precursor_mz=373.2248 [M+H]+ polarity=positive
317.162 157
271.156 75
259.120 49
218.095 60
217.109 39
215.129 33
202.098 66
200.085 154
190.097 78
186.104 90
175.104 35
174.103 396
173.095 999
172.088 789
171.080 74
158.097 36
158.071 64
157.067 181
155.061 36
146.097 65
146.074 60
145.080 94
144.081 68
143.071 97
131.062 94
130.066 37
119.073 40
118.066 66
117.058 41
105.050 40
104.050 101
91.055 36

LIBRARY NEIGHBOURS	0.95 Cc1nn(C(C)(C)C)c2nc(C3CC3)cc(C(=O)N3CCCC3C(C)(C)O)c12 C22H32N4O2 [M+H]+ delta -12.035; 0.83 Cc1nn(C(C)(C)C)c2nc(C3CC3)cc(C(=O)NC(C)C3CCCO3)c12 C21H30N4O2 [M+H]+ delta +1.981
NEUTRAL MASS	372.2161
FORMULA	C20H28N4O3
PRECURSOR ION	C20H29N4O3+
FRAGMENTS	317.162 C16H21N4O3+; 186.104 C11H12N3+; 172.088 C10H10N3+
SMILES	Cc1nn(C(C)(C)C)c2nc(C3CC3)cc(C(=O)N3CC(O)CC3CO)c12
INSTRUMENT	Bruker timsTOF Pro 2
COLLISION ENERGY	60 eV
